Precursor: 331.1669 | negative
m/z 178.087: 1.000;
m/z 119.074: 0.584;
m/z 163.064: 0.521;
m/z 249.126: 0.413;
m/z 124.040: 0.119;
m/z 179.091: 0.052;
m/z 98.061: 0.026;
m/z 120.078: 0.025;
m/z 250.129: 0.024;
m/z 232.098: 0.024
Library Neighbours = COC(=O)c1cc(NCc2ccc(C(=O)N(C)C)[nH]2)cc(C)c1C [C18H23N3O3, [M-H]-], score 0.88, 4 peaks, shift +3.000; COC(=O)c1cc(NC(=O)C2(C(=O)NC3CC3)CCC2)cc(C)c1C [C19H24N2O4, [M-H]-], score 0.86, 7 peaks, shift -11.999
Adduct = [M-H]-
Neutral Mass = 332.1736
Candidate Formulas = C18H30ClFS (+0.3 ppm), C18H24N2O4 (+1.7 ppm), C19H20N6 (-2.3 ppm), C12H25N6O3P (+4.8 ppm), C18H27ClF2O (+7.0 ppm); 35 CHNOPSFCl formulas within 10 ppm
Formula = C18H24N2O4
Fragments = 249.126 C13H17N2O3-, 178.087 C10H12NO2-, 163.064 C9H9NO2-, 124.040 C6H6NO2-, 119.074 C8H9N-
Name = methyl 5-[2-(cyclobutylformamido)propanamido]-2,3-dimethylbenzoate
Smiles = COC(=O)c1cc(NC(=O)C(C)NC(=O)C2CCC2)cc(C)c1C
Instrument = Bruker timsTOF Pro 2
Collision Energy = 40 eV
Ccs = 193.2
